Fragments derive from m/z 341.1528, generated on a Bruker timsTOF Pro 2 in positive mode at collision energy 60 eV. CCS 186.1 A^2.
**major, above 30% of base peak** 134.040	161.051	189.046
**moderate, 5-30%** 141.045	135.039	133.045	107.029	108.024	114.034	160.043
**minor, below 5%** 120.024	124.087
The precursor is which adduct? [M+H]+. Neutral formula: C17H17FN6O. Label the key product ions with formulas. 189.046 C10H6FN2O+, 161.051 C9H6FN2+, 141.045 C9H5N2+, 134.040 C8H5FN+, 107.029 C7H4F+. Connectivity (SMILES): O=C(c1ccc(-n2cccn2)c(F)c1)N1CCn2c(CC)nnc2C1.
